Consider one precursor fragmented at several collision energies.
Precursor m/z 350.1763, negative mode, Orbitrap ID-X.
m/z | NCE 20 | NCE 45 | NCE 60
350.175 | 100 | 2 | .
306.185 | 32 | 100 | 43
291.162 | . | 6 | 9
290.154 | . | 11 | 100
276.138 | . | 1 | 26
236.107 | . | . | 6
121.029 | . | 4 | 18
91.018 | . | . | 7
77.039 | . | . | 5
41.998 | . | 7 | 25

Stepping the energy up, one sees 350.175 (C22H24NO3-) lose its lead to 290.154 (C20H20NO-).
Adduct: [M-H]-
Fragments: 306.185 C21H24NO-, 290.154 C20H20NO-, 276.138 C19H18NO-, 121.029 C7H5O2-, 41.998 CNO-
Formula: C22H25NO3
Class: Benzenoids / Tetralins
Smiles: CC1(C)CCC(C)(C)c2cc(NC(=O)c3ccc(C(=O)O)cc3)ccc21
Name: Tamibarotene
